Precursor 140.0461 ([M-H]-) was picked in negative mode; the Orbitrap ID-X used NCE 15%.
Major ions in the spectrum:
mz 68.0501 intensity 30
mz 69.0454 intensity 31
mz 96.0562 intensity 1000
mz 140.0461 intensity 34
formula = C5H7N3O2
fragments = 96.0562 C4H6N3-
groups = carboxylic acid
smiles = Cn1nncc1CC(=O)O
